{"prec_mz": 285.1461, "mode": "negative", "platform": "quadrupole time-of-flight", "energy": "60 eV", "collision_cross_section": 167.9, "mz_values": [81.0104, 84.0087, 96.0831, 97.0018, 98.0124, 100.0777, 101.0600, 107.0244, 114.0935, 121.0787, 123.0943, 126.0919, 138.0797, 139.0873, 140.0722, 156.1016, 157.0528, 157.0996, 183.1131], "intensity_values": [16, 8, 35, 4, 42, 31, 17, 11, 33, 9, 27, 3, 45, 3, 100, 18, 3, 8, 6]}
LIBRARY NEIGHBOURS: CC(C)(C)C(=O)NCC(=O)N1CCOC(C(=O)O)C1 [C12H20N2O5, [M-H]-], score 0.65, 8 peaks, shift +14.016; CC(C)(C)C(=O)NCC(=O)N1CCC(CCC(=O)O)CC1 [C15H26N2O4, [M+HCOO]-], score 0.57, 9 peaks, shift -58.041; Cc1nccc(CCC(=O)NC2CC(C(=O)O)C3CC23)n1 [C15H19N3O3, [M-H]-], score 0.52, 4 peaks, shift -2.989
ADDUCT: [M-H]-
FORMULA: C13H22N2O5
FRAGMENTS: 140.0722 C7H10NO2-, 138.0797 C7H10N2O-, 123.0943 C7H11N2-, 114.0935 C6H12NO-, 101.0600 C5H9O2-, 100.0777 C5H10NO-, 98.0124 C3H2N2O2-, 96.0831 C6H10N-
RDBE: 4
SMILES: CC(C)(C)C(=O)NCC(=O)N1CCOCC1CC(=O)O
